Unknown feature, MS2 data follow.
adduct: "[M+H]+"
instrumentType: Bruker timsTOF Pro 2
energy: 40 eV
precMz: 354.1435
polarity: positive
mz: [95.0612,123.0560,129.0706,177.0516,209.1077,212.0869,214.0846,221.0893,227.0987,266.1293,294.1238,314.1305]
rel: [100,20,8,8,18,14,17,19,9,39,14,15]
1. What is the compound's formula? C17H18F3N3O2
2. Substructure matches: amide; alcohol; benzene ring; pyrrolidine; pyrazole; trifluoromethyl
3. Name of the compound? 1-{4-hydroxy-2-[3-(trifluoromethyl)phenyl]pyrrolidin-1-yl}-2-(1-methyl-1H-pyrazol-4-yl)ethan-1-one
4. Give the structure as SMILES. Cn1cc(CC(=O)N2CC(O)CC2c2cccc(C(F)(F)F)c2)cn1
